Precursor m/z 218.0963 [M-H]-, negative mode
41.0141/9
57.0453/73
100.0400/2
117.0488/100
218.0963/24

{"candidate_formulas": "C8H17N3O2S (-2.6 ppm), C6H11F2N7 (-3.8 ppm), C10H18ClNO2 (+4.4 ppm), C8H14F5N (-4.9 ppm)", "formula": "C8H17N3O2S", "precursor_ion": "C8H16N3O2S-", "smiles": "C(CSCCN=C(C)N)C(N)C(=O)O", "instrument": "Orbitrap ID-X", "collision_energy": "stepped or merged NCE 15/20/60"}
